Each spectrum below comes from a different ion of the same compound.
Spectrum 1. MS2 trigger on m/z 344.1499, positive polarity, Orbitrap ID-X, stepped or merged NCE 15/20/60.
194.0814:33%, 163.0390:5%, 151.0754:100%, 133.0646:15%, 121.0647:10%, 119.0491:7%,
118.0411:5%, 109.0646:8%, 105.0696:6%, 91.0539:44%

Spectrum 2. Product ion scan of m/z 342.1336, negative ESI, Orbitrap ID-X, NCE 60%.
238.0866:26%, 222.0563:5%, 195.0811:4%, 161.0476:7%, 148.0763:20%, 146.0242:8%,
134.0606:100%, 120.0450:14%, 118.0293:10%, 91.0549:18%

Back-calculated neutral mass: 343.1426 from 344.1499 as [M+H]+, 343.1409 from 342.1336 as [M-H]-.
1. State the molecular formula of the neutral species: C19H21NO5
2. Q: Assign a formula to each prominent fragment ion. from the [M-H]- precursor, 161.0476 C9H7NO2-, 148.0763 C9H10NO-, 146.0242 C8H4NO2-, 134.0606 C8H8NO-, 91.0549 C7H7-
3. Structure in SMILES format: COc1ccc(C(CO)N(C)C(=O)c2cc(C(=O)O)ccc2C)cc1
